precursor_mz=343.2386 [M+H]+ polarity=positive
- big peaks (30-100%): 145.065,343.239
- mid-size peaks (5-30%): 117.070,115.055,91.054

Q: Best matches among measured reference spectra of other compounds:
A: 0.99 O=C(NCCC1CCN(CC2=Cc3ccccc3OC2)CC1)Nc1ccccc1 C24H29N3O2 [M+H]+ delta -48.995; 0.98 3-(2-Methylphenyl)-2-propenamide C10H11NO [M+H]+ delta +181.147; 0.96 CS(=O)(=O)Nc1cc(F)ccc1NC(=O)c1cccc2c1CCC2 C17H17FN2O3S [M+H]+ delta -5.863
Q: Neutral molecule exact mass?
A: 342.2307
Q: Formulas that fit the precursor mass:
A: C21H30N2O2 (+1.7 ppm), C19H35O3P (-3.1 ppm), C16H28F2N6 (-8.8 ppm), C18H31F5 (-9.6 ppm); 21 CHNOPSFCl formulas within 10 ppm
Q: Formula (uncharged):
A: C21H30N2O2
Q: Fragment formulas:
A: 145.065 C10H9O+, 117.070 C9H9+, 115.055 C9H7+
Q: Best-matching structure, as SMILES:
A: O=C(c1ccc2c(c1)CCC2)N1CCC(CCN2CCOCC2)CC1
Q: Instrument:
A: Bruker timsTOF Pro 2
Q: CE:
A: 20/40/60 eV combined
Q: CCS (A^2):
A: 185.1
